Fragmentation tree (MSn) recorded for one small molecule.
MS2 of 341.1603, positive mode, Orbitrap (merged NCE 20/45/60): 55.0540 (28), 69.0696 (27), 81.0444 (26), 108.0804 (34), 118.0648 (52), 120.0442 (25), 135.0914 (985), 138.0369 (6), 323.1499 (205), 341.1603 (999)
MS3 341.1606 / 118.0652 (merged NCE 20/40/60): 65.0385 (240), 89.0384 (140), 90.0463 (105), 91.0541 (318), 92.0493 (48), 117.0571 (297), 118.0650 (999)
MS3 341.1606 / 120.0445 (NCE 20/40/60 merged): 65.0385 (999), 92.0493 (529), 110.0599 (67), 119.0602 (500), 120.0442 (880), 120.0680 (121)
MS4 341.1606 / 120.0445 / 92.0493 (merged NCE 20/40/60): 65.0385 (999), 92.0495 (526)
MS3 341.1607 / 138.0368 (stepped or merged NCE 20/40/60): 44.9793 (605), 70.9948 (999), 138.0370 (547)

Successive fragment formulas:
C18H21N4O3+, minus C11H15N3O2 gives C7H6NO+, minus CO gives C6H6N+
What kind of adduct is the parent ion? [M+H]+. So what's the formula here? C18H20N4O3. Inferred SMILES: COC(=O)c1ccc(NC(=O)c2cc(N3CCCCC3)ncn2)cc1.
